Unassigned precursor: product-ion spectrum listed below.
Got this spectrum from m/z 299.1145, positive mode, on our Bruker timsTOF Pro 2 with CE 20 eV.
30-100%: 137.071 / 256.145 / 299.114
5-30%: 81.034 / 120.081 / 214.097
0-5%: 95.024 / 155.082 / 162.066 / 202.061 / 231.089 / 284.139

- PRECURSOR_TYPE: [M+H]+
- Composition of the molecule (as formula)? C15H14N4O3
- Structure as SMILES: O=C(COc1ccccc1-c1nnc[nH]1)NCc1ccco1
- Any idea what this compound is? N-[(furan-2-yl)methyl]-2-[2-(4H-1,2,4-triazol-3-yl)phenoxy]acetamide
